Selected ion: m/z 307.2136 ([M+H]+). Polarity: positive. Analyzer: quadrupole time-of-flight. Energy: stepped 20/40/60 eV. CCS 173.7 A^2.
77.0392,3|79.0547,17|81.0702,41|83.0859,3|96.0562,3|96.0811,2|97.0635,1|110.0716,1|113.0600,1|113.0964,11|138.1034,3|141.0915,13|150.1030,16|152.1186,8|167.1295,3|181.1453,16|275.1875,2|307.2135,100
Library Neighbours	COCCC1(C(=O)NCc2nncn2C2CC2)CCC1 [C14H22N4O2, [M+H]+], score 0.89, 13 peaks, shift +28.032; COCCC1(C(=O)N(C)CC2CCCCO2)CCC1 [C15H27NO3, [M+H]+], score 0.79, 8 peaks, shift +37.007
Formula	C16H26N4O2
Fragments	150.1030 C8H12N3+, 81.0702 C6H9+, 79.0547 C6H7+
Rdbe	6
Smiles	COCCC1(C(=O)NCc2nnc3n2CCCCC3)CCC1
Name	1-(2-methoxyethyl)-N-({5H,6H,7H,8H,9H-[1,2,4]triazolo[4,3-a]azepin-3-yl}methyl)cyclobutane-1-carboxamide
